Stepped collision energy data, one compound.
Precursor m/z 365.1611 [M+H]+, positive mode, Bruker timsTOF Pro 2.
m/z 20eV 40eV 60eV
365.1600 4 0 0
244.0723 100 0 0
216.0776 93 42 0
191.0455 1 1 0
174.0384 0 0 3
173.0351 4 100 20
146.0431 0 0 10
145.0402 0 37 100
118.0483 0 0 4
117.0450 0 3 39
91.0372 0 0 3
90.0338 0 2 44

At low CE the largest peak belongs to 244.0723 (C12H10N3O3+); by high CE, 145.0402 (C8H5N2O+) is largest.
Fragments	244.0723 C12H10N3O3+, 216.0776 C11H10N3O2+, 173.0351 C9H5N2O2+, 145.0402 C8H5N2O+, 117.0450 C7H5N2+
Formula	C20H20N4O3
Smiles	O=C(CN(C)C(=O)c1n[nH]c(=O)c2ccccc12)Nc1cc(C)ccc1C
